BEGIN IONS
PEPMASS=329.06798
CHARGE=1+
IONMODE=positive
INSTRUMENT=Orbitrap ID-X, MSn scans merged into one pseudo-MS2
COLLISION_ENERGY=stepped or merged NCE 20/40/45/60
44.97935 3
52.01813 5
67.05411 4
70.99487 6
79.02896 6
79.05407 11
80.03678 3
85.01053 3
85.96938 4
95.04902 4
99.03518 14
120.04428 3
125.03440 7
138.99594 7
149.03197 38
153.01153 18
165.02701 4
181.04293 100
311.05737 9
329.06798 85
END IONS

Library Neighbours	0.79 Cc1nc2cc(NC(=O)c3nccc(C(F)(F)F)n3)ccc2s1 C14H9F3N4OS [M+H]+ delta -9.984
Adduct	[M+H]+
Neutral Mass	328.0606
Formula	C13H11F3N4OS
Fragments	311.05737 C13H10F3N4S+; 181.04293 C8H9N2OS+; 153.01153 C6H5N2OS+; 149.03197 C5H4F3N2+; 138.99594 C5H3N2OS+
Groups	amide, thiazole, pyrimidine, trifluoromethyl
Smiles	O=C(Nc1nc2c(s1)CCCC2)c1nccc(C(F)(F)F)n1
